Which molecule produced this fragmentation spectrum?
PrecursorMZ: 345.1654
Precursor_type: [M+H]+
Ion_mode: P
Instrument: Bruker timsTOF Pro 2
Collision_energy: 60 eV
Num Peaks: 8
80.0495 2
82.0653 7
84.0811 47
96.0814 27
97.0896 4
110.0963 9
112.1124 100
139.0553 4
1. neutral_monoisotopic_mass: 344.1570
2. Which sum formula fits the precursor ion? C16H26FN2O3S+
3. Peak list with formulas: 139.0553 C8H8FO+, 112.1124 C7H14N+, 110.0963 C7H12N+, 97.0896 C6H11N+, 96.0814 C6H10N+, 84.0811 C5H10N+, 82.0653 C5H8N+
4. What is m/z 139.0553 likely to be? C8H8FO+
5. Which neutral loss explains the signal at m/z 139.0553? C8H18N2O2S
6. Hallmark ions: 84.0811 = tetrahydropyridinium (piperidine type)
7. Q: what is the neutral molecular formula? C16H25FN2O3S
8. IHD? 5
9. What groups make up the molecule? methoxy, tertiary amine, sulfonamide, benzene ring, piperidine, aryl fluoride
10. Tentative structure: CCN1CCC(N(C)S(=O)(=O)c2ccc(OC)c(F)c2C)CC1
